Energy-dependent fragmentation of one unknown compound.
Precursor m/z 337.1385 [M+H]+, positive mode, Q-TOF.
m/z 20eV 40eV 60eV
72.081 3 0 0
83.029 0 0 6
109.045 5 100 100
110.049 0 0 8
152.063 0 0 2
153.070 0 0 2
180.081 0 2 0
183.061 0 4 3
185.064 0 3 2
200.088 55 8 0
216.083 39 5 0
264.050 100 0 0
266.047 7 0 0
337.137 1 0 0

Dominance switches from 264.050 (C13H11FNO2S+) to 109.045 (C7H6F+) across the collision energy range.
- What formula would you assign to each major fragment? 264.050 C13H11FNO2S+; 200.088 C13H11FN+; 109.045 C7H6F+
- What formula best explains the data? C17H21FN2O2S
- SMILES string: CCN(CC)S(=O)(=O)c1ccc(NCc2ccccc2F)cc1
